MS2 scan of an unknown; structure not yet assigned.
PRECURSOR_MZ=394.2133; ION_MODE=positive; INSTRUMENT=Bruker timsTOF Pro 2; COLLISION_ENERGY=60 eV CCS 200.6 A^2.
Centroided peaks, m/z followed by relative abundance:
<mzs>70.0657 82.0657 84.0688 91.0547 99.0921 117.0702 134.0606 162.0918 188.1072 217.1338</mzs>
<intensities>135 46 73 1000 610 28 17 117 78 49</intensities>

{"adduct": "[M+H]+", "formula": "C23H27N3O3", "name": "1-(3,4-dihydro-2H-1,4-benzoxazin-4-yl)-3-[4-(2-phenylacetyl)piperazin-1-yl]propan-1-one", "smiles": "O=C(Cc1ccccc1)N1CCN(CCC(=O)N2CCOc3ccccc32)CC1"}
